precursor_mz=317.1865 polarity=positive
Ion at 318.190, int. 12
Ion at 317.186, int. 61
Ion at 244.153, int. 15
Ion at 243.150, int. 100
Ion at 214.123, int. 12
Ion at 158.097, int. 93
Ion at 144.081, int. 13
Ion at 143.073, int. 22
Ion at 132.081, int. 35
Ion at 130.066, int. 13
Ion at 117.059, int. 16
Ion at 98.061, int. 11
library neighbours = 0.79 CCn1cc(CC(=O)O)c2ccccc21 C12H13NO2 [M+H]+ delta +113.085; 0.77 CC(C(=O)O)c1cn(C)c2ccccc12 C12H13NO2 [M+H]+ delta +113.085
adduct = [M+H]+
candidate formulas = C18H24N2O3 (+1.7 ppm), C15H25FN2O4 (-1.9 ppm), C12H26F2N2O5 (-5.6 ppm), C13H24F4N2O2 (+5.8 ppm), C15H28N2O3S (-9.0 ppm); 24 CHNOPSFCl formulas within 10 ppm
formula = C18H24N2O3
fragments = 243.150 C15H19N2O+; 214.123 C14H16NO+; 158.097 C11H12N+; 144.081 C10H10N+; 143.073 C10H9N+; 132.081 C9H10N+; 130.066 C9H8N+; 117.059 C8H7N+
smiles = CCOCC(=O)N1CC(CCN2CCCC2=O)c2ccccc21
instrument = Bruker timsTOF Pro 2
collision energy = 20/40/60 eV combined
ccs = 169.2
